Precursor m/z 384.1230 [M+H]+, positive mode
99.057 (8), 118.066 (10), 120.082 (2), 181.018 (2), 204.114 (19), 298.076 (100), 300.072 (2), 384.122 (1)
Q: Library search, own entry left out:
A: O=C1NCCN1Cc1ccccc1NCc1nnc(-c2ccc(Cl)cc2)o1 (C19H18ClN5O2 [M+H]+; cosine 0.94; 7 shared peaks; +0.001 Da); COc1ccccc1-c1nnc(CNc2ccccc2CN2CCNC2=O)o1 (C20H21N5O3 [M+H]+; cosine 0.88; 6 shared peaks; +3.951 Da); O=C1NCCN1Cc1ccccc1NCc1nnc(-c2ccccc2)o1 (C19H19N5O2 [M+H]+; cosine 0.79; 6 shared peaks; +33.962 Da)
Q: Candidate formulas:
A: C11H20Cl2FN9O (+1.4 ppm), C19H18ClN5O2 (+2.1 ppm), C10H23F2N3O8S (-4.4 ppm); 131 CHNOPSFCl formulas within 10 ppm
Q: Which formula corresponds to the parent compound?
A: C19H18ClN5O2
Q: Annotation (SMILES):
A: O=C1NCCN1Cc1ccccc1NCc1nnc(-c2cccc(Cl)c2)o1
Q: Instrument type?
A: Bruker timsTOF Pro 2
Q: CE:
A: 20 eV
Q: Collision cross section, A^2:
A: 192.5
